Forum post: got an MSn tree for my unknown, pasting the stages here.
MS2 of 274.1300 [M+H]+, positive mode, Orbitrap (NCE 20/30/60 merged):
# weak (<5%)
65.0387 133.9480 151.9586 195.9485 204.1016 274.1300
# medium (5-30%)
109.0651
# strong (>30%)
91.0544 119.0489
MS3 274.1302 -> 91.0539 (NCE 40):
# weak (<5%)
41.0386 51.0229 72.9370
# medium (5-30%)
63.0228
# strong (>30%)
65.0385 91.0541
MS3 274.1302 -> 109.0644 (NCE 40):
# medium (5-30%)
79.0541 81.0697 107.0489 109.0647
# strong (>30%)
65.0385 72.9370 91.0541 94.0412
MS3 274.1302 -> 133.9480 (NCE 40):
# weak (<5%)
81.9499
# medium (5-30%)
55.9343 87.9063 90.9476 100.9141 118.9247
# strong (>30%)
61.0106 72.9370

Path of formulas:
C13H16N5O2+ -(C6H9N5O2)-> C7H7+
- Top-ranked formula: C13H15N5O2
- Best-matching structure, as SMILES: [nH]1nnc(C2CN(C(=O)c3ccc(C)cc3)CCO2)n1
